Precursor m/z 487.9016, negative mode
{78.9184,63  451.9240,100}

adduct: [M+Cl]-
neutral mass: 452.9324
formula: C16H13Br2N3O3
class: Organoheterocyclic compounds > Diazanaphthalenes > Benzodiazines
groups: phenol; methoxy; aniline nitrogen; benzene ring; pyrimidine; aryl bromide
smiles: COc1cc2ncnc(Nc3cc(Br)c(O)c(Br)c3)c2cc1OC
name: WHI-P97
instrument: Orbitrap ID-X
collision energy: stepped or merged NCE 15/20/60
